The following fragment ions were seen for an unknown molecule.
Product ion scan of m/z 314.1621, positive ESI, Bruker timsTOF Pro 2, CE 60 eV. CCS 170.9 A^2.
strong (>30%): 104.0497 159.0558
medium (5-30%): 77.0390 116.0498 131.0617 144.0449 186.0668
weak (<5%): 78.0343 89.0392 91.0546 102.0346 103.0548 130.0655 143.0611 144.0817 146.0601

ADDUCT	[M+H]+
FORMULA	C16H19N5O2
GROUPS	amide, lactam, benzene ring, piperazine
SMILES	Cc1ccc(-n2cnnc2)c(C(=O)N2CC(=O)N(C)C(C)C2)c1
NAME	1,6-dimethyl-4-[5-methyl-2-(4H-1,2,4-triazol-4-yl)benzoyl]piperazin-2-one
